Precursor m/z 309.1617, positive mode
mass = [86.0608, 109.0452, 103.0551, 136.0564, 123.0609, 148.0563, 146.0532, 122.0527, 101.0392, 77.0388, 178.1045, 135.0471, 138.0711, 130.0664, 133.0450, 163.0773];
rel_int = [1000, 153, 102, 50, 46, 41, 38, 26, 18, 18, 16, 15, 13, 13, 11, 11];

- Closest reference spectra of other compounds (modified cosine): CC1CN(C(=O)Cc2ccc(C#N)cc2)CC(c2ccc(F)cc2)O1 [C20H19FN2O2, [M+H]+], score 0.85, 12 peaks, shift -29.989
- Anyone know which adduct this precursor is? [M+H]+
- Neutral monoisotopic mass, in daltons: 308.1536
- Formulas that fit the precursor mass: C11H25ClN6S (-1.8 ppm), C16H21FN2O3 (+2.6 ppm), C12H20N8S (+4.1 ppm); 28 CHNOPSFCl formulas within 10 ppm
- Formula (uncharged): C16H21FN2O3
- Which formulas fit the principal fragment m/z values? 136.0564 C8H7FN+; 109.0452 C7H6F+; 86.0608 C4H8NO+
- In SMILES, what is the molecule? CC1CN(C(=O)C2COCCN2)CC(c2ccc(F)cc2)O1
- Instrument: Bruker timsTOF Pro 2
- Collision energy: 60 eV
- CCS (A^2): 165.9
